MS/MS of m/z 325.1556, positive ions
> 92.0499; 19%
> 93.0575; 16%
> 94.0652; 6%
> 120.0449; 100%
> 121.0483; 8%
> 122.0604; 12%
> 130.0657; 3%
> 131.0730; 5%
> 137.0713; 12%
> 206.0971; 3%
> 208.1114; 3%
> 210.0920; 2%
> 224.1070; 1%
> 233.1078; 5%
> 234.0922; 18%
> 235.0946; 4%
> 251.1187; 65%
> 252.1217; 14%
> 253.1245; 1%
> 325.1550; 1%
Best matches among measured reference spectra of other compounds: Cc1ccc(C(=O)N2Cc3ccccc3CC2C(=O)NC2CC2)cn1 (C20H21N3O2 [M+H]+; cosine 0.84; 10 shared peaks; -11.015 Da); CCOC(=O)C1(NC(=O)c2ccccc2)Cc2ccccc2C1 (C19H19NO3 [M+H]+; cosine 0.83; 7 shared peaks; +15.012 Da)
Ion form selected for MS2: [M+H]+
Suggest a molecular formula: C19H20N2O3
Formula, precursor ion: C19H21N2O3+
What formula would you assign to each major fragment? 251.1187 C16H15N2O+, 234.0922 C16H12NO+, 120.0449 C7H6NO+, 93.0575 C6H7N+, 92.0499 C6H6N+
Annotation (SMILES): n1cc(C(=O)NC2(C(=O)OCC)Cc3ccccc3C2)ccc1C
Which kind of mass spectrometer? Bruker timsTOF Pro 2
CE: 40 eV
Collision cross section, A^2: 187.7
